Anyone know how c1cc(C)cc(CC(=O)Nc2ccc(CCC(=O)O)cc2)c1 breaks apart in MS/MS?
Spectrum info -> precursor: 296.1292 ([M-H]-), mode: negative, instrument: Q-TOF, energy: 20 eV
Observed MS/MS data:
**above 30% of base peak** 296.1306 [C18H18NO3-],190.0511 [C10H8NO3-],164.0722 [C9H10NO2-],131.0502 [C9H7O-]
**5-30%** 105.0715 [C8H9-],120.0821 [C8H10N-]
**below 5%** 224.1088 [C15H14NO-]
Collision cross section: 170.2
